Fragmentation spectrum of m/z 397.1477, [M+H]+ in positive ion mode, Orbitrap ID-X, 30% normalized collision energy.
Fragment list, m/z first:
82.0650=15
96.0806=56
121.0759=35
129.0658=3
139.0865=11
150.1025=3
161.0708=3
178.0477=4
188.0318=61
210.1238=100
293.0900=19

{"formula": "C18H19F3N4O3", "smiles": "COCc1nnc(C23CCC2CCN3C(=O)Cc2cc(C(F)(F)F)ccn2)o1"}
